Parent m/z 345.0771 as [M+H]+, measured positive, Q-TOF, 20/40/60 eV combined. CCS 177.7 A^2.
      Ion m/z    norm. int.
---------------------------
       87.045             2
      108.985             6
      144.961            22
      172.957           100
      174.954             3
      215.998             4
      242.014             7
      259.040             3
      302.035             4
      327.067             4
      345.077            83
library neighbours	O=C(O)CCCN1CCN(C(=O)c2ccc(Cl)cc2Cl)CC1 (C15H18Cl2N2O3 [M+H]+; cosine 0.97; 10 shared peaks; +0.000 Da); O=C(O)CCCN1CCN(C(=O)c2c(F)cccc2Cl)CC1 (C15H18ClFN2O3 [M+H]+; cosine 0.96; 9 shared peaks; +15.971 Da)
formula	C15H18Cl2N2O3
smiles	O=C(O)CCCN1CCN(C(=O)c2c(Cl)cccc2Cl)CC1
